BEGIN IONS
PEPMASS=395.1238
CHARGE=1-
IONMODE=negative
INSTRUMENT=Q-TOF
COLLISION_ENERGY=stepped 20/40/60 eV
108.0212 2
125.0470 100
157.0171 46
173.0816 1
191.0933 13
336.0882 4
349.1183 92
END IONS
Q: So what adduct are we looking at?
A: [M+HCOO]-
Q: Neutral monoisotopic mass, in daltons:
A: 350.1258
Q: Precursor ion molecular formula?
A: C16H20ClN6O4-
Q: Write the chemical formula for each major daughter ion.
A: 349.1183 C15H18ClN6O2-, 191.0933 C9H11N4O-, 157.0171 C6H6ClN2O-, 125.0470 C4H5N4O-
Q: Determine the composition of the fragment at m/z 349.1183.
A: C15H18ClN6O2-
Q: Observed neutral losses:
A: CH2O2 (formic acid from the adduct) to 349.1183
Q: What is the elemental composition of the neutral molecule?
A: C15H19ClN6O2
Q: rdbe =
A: 9
Q: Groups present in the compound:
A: amide, piperidine, imidazole, aryl chloride
Q: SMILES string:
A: Cn1cc(Cl)cc1C(=O)N1CCC(n2cnc(C(N)=O)c2N)CC1
